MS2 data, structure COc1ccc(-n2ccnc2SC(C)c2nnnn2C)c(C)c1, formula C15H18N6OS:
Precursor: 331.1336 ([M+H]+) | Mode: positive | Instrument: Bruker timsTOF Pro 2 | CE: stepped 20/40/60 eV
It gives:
LARGE, 30-100% at m/z 247.0908 / 221.0748 / 83.0609.
MEDIUM, 5-30% at m/z 331.1343 / 121.0649 / 187.0867 / 147.0685.
Collision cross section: 177.8
